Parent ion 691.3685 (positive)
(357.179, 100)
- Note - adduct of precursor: [2M+Na]+
- Neutral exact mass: 334.1893
- Write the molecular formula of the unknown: C18H26N2O4
- Peak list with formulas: 357.179 C18H26N2NaO4+
- MS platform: Bruker timsTOF Pro 2
- Energy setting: 40 eV
- Collision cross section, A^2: 261.4
